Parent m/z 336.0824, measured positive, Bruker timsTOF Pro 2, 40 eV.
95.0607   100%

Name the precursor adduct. [M+H]+. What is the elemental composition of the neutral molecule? C14H18BrN5. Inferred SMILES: Cn1cc(CN2CCN(c3ccc(Br)cn3)CC2)cn1. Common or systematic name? 1-(5-bromopyridin-2-yl)-4-[(1-methyl-1H-pyrazol-4-yl)methyl]piperazine.
